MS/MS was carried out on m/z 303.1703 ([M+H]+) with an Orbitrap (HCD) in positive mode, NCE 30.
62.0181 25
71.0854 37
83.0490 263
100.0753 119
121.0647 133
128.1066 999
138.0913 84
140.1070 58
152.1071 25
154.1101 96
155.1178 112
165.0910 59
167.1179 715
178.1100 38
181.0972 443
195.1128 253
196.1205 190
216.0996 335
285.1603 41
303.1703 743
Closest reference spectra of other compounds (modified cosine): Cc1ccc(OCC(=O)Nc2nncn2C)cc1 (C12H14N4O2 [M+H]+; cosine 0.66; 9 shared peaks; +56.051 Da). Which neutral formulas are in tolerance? C17H22N2O3 (-0.1 ppm), C13H26F3O2P (+2.6 ppm), C12H23ClN6O (+2.8 ppm); 12 CHNOPSFCl formulas within 5 ppm. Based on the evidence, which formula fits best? C17H22N2O3. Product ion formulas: 196.1205 C10H16N2O2+; 195.1128 C10H15N2O2+; 181.0972 C9H13N2O2+; 167.1179 C9H15N2O+; 155.1178 C8H15N2O+; 154.1101 C8H14N2O+; 121.0647 C8H9O+; 83.0490 C5H7O+. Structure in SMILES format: c1cccc(OCC(=O)NN=C2CC(=O)CC(C)(C)C2)c1C.
